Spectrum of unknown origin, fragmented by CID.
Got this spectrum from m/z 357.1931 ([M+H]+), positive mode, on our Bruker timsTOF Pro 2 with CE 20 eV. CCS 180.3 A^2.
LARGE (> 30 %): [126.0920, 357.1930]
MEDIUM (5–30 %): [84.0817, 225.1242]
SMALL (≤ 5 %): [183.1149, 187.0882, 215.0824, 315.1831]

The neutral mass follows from [M+H]+ as 357.1931 - 1.0073 = 356.1858 Da.
Searched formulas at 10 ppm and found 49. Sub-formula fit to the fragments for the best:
C16H25FN4O4 -0.4 ppm, 100%
C12H24N10OS +0.8 ppm, 100%
C17H29N2O4P -1.9 ppm, 100%
C19H24N4O3 +2.8 ppm, 100%
C14H22F2N8O -7.4 ppm, 100%
Result: C19H24N4O3 (+2.8 ppm, RDBE 10). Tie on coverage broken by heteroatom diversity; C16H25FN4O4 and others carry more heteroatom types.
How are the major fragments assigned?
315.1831 C17H23N4O2+, loss of ketene (C2H2O)
215.0824 C12H11N2O2+, loss of C7H14N2O
126.0920 C7H12NO+, loss of C12H13N3O2
84.0817 C5H10N+, loss of C14H15N3O3; tetrahydropyridinium (piperidine type)
Fragment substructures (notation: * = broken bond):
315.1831 *N1CCC(NC(=O)CCc2nc(-c3ccc(C)cc3)no2)CC1
215.0824 *C(=O)CCc1nc(-c2ccc(C)cc2)no1
126.0920 *C1CCN(C(C)=O)CC1
84.0817 *C1CCN(*)CC1
Answer: N-(1-acetylpiperidin-4-yl)-3-[3-(4-methylphenyl)-1,2,4-oxadiazol-5-yl]propanamide; C19H24N4O3; CC(=O)N1CCC(NC(=O)CCc2nc(-c3ccc(C)cc3)no2)CC1
